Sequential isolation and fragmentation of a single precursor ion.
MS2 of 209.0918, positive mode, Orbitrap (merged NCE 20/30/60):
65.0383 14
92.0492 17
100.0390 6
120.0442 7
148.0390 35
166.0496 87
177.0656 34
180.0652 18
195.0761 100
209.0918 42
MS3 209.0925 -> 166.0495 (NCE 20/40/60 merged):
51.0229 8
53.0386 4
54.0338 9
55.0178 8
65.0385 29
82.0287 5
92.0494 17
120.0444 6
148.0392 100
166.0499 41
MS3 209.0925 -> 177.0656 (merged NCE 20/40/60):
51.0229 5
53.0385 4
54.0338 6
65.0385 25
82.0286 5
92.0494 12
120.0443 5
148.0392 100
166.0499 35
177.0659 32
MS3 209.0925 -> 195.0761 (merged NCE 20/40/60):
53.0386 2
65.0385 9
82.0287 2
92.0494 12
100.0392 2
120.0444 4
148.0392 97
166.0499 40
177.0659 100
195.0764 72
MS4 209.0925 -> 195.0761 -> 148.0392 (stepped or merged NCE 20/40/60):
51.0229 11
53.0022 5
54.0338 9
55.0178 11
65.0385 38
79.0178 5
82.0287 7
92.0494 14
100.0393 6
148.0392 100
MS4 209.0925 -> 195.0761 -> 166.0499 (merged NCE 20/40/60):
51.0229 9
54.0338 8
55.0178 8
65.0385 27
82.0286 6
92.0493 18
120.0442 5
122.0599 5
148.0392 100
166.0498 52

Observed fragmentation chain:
C10H13N2O3+ -(C2H5N)-> C8H8NO3+
C10H13N2O3+ -(CH4O)-> C9H9N2O2+
C10H13N2O3+ -(CH2)-> C9H11N2O3+ -(CH5NO)-> C8H6NO2+
C10H13N2O3+ -(CH2)-> C9H11N2O3+ -(CH3N)-> C8H8NO3+
Adduct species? [M+H]+. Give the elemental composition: C10H12N2O3. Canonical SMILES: COC(=O)c1c[nH]c2c(c1=O)CNCC2.
